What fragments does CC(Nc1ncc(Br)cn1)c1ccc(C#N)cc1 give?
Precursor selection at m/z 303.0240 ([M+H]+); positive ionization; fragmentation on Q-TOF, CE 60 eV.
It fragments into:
77.039:33 95.049:55 103.055:100 130.066:37 146.956:25 156.941:45 173.967:74
